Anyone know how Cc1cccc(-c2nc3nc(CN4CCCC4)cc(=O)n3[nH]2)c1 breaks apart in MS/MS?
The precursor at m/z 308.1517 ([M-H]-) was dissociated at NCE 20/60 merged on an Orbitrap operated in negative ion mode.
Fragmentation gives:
> 30 %: 238.085,308.152. 5–30 %: 183.067. ≤ 5 %: 173.082,196.075,197.082,199.062,280.120.
